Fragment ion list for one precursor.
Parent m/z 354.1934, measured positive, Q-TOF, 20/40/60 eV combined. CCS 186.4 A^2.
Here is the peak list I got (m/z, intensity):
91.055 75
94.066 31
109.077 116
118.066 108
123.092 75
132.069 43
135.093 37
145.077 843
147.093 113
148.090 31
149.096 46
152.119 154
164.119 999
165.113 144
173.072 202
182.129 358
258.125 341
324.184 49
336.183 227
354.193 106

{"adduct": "[M+H]+", "formula": "C19H23N5O2", "smiles": "Cc1nn(C)cc1C1OCCC1NC(=O)Cc1nn(C)c2ccccc12", "name": "N-[(2R,3S)-2-(1,3-dimethyl-1H-pyrazol-4-yl)oxolan-3-yl]-2-(1-methyl-1H-indazol-3-yl)acetamide"}
